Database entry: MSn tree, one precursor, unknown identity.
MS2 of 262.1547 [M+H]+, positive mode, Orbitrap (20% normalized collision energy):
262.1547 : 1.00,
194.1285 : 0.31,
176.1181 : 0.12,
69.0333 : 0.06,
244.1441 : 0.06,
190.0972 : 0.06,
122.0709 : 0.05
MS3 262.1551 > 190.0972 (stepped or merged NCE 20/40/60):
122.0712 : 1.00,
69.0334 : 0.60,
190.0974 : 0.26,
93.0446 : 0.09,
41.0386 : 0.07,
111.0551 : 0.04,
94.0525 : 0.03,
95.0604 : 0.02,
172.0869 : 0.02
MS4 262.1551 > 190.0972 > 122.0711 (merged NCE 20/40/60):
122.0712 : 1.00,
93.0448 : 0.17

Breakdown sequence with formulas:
C14H20N3O2+ -(C4H8O)-> C10H12N3O+ -(C4H4O)-> C6H8N3+
{"formula": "C14H19N3O2", "smiles": "O=C(Nc1cccnc1N1CCC(O)CC1)C1CC1"}
